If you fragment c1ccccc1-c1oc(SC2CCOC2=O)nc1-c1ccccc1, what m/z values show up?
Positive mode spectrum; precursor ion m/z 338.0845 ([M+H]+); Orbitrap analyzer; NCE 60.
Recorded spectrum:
m/z;intensity %;ion
104.0494;55.6;
105.0335;56.3;
121.0107;68.9;
122.0185;64.2;
147.0138;100.0;C8H5NS+
165.0702;25.4;
194.0730;40.1;
253.0560;21.6;C15H11NOS+
